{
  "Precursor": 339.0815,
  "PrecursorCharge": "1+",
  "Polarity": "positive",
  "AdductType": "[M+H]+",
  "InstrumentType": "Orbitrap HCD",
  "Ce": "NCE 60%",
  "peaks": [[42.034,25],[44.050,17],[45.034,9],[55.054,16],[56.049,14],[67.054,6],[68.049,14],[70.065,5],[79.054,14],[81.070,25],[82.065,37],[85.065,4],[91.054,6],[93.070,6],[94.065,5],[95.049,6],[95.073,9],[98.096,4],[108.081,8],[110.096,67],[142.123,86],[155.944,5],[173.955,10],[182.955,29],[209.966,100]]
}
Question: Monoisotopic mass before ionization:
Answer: 338.0742
Question: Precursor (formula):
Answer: C14H20BrN4O+
Question: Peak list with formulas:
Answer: 209.966 C7H5BrN3+, 182.955 C6H4BrN2+, 142.123 C8H16NO+, 110.096 C7H12N+, 82.065 C5H8N+
Question: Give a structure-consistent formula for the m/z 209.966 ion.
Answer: C7H5BrN3+
Question: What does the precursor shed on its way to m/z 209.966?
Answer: C7H15NO
Question: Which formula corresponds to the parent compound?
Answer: C14H19BrN4O
Question: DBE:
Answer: 7
Question: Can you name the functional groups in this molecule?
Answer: methoxy, secondary amine, aniline nitrogen, nitrile, pyridine, piperidine, aryl bromide
Question: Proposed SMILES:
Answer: COCC1(CNc2ncc(Br)cc2C#N)CCNCC1
